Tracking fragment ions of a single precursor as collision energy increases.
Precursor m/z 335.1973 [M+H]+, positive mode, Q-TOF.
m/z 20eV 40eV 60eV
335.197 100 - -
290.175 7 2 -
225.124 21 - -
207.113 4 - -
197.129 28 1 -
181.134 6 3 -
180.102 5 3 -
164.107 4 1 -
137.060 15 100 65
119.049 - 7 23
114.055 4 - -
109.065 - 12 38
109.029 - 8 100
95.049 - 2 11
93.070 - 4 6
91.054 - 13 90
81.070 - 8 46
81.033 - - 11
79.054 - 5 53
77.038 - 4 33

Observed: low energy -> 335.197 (C18H27N2O4+) base peak; high energy -> 109.029 (C6H5O2+) base peak.
Major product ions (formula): 225.124 C11H17N2O3+; 197.129 C10H17N2O2+; 137.060 C8H9O2+; 119.049 C8H7O+; 109.065 C7H9O+; 109.029 C6H5O2+; 95.049 C6H7O+; 91.054 C7H7+
Which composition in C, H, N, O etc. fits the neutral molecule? C18H26N2O4
SMILES: CC(C)c1ccoc1C(=O)N1CCC(C2CCC(C(N)=O)O2)CC1
